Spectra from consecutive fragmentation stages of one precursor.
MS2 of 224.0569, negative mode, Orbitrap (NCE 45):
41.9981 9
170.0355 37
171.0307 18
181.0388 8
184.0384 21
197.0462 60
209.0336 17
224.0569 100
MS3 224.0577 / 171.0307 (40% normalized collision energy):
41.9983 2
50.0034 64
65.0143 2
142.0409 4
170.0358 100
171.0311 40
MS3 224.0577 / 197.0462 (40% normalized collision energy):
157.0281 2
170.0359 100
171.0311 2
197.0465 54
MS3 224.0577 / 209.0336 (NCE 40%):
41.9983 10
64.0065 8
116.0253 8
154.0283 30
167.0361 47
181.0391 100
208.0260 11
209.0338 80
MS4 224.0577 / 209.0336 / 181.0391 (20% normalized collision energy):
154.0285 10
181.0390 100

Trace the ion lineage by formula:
C11H6N5O-, minus C3H3N gives C8H3N4O-
C11H6N5O-, minus CHN gives C10H5N4O-
C11H6N5O-, minus CH3 gives C10H3N5O-, minus CO gives C9H3N5-
Q: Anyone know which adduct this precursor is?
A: [M-H]-
Q: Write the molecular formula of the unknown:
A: C11H7N5O
Q: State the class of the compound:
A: Pyridines and derivatives / Pyrazolylpyridines
Q: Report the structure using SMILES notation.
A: Cc1nn2c([nH]c(=O)c3cccnc32)c1C#N
Q: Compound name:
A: KDM4D-IN-1
